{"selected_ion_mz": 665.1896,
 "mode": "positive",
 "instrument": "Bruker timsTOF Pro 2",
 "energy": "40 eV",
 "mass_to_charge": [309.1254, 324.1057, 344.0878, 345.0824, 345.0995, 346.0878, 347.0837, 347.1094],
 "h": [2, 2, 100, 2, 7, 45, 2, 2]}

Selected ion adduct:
[2M+Na]+
Q: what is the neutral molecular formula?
C14H16ClN5O2
